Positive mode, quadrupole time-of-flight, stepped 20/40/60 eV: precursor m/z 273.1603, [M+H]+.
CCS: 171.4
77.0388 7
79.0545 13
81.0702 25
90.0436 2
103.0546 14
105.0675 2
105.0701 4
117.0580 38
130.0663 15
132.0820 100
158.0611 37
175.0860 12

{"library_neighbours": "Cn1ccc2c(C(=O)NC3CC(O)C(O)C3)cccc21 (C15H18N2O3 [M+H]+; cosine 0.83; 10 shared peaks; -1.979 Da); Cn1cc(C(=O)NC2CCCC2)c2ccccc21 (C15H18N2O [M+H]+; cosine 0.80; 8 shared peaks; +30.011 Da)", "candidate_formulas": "C11H23F3N2S (-1.4 ppm), C16H20N2O2 (+2.0 ppm), C14H25O3P (-4.1 ppm), C11H21ClN6 (+5.1 ppm), C10H22F2N2O4 (-6.4 ppm); 13 CHNOPSFCl formulas within 10 ppm", "formula": "C16H20N2O2", "fragments": "158.0611 C10H8NO+, 132.0820 C9H10N+, 117.0580 C8H7N+", "diagnostic_ions": "77.0388 = phenyl", "groups": "amide; alcohol; benzene ring; indole", "smiles": "Cc1ccc2[nH]c(C(=O)NC3CCC(O)CC3)cc2c1", "name": "N-(4-hydroxycyclohexyl)-5-methyl-1H-indole-2-carboxamide"}
